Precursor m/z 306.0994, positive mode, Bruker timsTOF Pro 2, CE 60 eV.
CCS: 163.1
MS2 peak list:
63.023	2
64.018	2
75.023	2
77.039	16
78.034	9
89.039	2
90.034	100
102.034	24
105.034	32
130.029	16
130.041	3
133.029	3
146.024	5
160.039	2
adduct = [M+H]+
formula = C16H11N5O2
smiles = Cc1nnc(-c2ccccc2-c2nc(-c3ccccn3)no2)o1
